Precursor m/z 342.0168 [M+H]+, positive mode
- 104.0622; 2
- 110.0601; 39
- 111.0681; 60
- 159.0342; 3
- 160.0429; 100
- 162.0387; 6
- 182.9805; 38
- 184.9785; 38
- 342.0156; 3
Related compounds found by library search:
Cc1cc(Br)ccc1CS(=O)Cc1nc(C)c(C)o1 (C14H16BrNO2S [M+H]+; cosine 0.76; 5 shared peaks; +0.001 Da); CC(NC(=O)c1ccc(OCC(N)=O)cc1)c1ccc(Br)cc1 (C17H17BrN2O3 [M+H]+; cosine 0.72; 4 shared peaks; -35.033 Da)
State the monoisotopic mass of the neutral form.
341.0085
What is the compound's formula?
C14H16BrNO2S
Peak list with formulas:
182.9805 C8H8Br+; 160.0429 C6H10NO2S+; 111.0681 C6H9NO+; 110.0601 C6H8NO+
Canonical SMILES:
Cc1nc(CS(=O)C(C)c2cccc(Br)c2)oc1C
What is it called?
2-{[1-(3-bromophenyl)ethanesulfinyl]methyl}-4,5-dimethyl-1,3-oxazole
Instrument:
Bruker timsTOF Pro 2
Collision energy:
20 eV
CCS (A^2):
160.2
